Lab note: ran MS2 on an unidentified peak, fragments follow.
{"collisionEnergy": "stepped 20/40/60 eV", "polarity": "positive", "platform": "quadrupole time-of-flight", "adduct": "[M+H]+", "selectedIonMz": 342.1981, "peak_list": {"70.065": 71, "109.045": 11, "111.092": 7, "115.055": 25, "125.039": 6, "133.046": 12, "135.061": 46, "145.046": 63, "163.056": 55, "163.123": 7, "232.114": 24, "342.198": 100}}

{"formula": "C20H24FN3O", "smiles": "Cc1nn(C)c(C)c1C1CCCN1C(=O)C1CC1c1cccc(F)c1"}
